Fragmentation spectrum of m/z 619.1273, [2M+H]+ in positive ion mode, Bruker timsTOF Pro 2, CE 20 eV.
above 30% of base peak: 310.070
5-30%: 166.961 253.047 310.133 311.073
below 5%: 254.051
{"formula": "C13H15N3O2S2", "fragments": "166.961 C7H3OS2+", "smiles": "CNC(=O)N1CCN(C(=O)c2cc3sccc3s2)CC1"}
